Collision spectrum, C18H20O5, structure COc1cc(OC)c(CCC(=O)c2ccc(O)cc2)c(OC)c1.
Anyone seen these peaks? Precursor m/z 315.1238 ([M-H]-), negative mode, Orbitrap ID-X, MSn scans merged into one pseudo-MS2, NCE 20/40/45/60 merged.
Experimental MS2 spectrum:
strong (>30%): 315.122 108.021 134.037
medium (5-30%): 92.026 120.021 106.042
weak (<5%): 147.045 95.013
